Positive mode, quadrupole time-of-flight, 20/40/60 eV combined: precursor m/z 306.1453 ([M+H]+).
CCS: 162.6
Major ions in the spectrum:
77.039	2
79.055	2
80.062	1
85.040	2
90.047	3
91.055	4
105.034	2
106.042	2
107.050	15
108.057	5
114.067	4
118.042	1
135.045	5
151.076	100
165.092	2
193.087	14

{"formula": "C15H19N3O4", "smiles": "COc1ccc(CCC(=O)NCc2nc(C)no2)cc1OC"}
